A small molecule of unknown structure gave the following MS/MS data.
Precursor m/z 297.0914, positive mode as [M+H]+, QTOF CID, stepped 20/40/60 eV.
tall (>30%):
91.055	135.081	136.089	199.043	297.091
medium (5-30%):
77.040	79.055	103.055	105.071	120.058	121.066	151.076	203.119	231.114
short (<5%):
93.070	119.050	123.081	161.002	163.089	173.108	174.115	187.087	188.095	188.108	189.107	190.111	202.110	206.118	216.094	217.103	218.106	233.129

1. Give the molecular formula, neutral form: C13H16N2O4S
2. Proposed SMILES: c1c(C)c(S(=O)(=O)Nc2nocc2C)cc(C)c1OC
